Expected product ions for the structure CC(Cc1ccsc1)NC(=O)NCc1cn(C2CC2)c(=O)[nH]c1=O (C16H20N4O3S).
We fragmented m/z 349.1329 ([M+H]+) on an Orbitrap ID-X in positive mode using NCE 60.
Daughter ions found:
LARGE (over 30%)	122.060 94.065 165.066
MEDIUM (5 to 30%)	82.028 67.054 55.018 68.049 97.010 54.034
SMALL (up to 5%)	41.038 125.042 95.049
